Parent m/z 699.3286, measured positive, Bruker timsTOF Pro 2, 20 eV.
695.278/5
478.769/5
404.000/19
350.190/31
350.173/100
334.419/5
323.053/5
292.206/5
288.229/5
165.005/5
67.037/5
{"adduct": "[2M+H]+", "neutral_mass": "349.1602", "formula": "C18H21F2N3O2", "fragments": "67.037 C2H5F2+", "groups": "amide; methoxy; benzene ring; pyrazole", "smiles": "COc1ccccc1-n1ncc(C(=O)NCC2CCCC2(F)F)c1C"}
